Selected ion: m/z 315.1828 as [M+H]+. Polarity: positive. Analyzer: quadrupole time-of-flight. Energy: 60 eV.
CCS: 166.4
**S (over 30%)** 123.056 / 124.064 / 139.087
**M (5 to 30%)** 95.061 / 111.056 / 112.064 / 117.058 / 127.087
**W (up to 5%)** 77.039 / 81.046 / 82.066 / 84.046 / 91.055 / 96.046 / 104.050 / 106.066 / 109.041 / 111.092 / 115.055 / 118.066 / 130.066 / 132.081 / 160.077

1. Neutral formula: C17H22N4O2
2. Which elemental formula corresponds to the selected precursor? C17H23N4O2+
3. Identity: 4-{[(5-methoxy-1,3-dimethyl-1H-pyrazol-4-yl)methyl]amino}-1-phenylpyrrolidin-2-one
4. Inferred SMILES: COc1c(CNC2CC(=O)N(c3ccccc3)C2)c(C)nn1C
